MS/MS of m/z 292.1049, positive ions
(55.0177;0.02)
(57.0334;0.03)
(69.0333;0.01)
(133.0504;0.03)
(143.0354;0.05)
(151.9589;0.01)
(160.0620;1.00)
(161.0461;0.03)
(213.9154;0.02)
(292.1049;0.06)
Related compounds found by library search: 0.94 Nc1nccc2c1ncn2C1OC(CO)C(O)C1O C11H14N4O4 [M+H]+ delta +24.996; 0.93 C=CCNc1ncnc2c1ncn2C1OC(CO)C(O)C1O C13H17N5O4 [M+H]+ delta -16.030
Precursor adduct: [M+H]+
Possible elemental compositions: C12H13N5O4 (+3.0 ppm), C10H18FN5S2 (-3.9 ppm), C12H21NO3S2 (+4.6 ppm); 17 CHNOPSFCl formulas within 5 ppm
Which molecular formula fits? C12H13N5O4
What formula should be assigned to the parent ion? C12H14N5O4+
Which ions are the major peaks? 161.0461 C7H5N4O+, 160.0620 C7H6N5+, 143.0354 C7H3N4+
Anyone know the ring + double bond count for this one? 9
Natural-product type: Carbohydrates; Nucleosides; Purine nucleos(t)ides
Structural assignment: N#Cc1cn(C2OC(CO)C(O)C2O)c2ncnc(N)c12
Substance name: Toyocamycin
Instrument: Orbitrap ID-X
Which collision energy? stepped or merged NCE 15/20/60
